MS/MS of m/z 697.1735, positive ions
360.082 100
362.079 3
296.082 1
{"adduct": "[2M+Na]+", "formula": "C15H19N3O2S2", "instrument": "Bruker timsTOF Pro 2", "collision_energy": "20 eV", "ccs": "254.4"}
